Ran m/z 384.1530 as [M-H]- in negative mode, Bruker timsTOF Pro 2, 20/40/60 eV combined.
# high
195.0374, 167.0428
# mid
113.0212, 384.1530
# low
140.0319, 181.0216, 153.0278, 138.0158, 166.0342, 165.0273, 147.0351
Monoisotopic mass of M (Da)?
385.1602
What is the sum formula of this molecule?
C21H21F2N3O2
Can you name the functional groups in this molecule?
amide, benzene ring, aryl fluoride
Structure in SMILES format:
Cc1cc(C)c(CCNC(=O)Cn2c(=O)cnc3cc(F)c(F)cc32)c(C)c1
